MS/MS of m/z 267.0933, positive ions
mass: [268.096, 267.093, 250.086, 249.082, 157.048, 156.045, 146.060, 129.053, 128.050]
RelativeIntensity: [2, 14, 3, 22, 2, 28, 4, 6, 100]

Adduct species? [M+H]+. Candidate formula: C16H11FN2O. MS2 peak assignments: 249.082 C16H10FN2+, 156.045 C10H6NO+, 128.050 C9H6N+. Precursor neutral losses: H2O (water) to 249.082. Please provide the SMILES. O=C(Nc1ccc(F)cc1)c1nccc2ccccc12. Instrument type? Bruker timsTOF Pro 2. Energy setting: 20 eV. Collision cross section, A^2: 160.8.
